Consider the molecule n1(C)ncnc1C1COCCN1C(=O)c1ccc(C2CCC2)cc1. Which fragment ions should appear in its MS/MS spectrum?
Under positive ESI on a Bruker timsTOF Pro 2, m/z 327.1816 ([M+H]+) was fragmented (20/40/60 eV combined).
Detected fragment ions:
Moderate (5–30 %): 77.0392,103.0544,327.1820. Intense (> 30 %): 131.0495,159.0810.
